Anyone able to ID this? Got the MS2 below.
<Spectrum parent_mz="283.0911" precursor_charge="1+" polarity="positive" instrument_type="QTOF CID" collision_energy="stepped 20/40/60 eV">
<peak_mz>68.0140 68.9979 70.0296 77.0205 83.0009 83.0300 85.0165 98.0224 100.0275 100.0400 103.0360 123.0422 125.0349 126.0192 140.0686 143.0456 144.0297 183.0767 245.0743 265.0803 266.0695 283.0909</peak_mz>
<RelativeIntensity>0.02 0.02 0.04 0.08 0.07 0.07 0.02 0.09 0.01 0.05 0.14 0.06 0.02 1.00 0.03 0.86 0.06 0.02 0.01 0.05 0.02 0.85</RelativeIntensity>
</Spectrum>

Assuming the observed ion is [M+H]+, M is 283.0911 - 1.0073 = 282.0838 Da.
Even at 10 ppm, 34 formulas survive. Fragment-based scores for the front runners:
C10H13F3N2O4 +3.8 ppm, 99%
C10H16F2N2O3S -4.1 ppm, 97%
C12H14N2O6 -4.8 ppm, 88%
C13H12F2N2O3 +7.9 ppm, 94%
C13H10N6O2 -9.6 ppm, 95%
We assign C10H13F3N2O4, which fits the MS/MS peaks best (+3.8 ppm; RDBE = 4).
My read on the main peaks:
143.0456 C5H7N2O3+, loss of C5H7F3O
123.0422 C5H6F3+, loss of C5H8N2O4
103.0360 C5H5F2+, loss of C5H9FN2O4
98.0224 C2H3F3N+, loss of C8H11NO4
83.0300 C2H5F2O+, loss of C8H9FN2O3
Fragment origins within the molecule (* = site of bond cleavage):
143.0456 *NC(=O)c1cc(OC)no1
123.0422 *C(CC)C(*)C(F)(F)F
Top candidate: 3-methoxy-N-(1,1,1-trifluoro-2-hydroxypentan-3-yl)-1,2-oxazole-5-carboxamide, C10H13F3N2O4, SMILES CCC(NC(=O)c1cc(OC)no1)C(O)C(F)(F)F
